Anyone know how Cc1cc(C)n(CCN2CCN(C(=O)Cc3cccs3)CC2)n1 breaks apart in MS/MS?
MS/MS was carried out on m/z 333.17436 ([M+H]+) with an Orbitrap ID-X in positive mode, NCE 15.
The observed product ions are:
mz,intensity,formula
209.17622,4,C11H21N4+
237.10570,23,C12H17N2OS+
333.17429,100,C17H25N4OS+
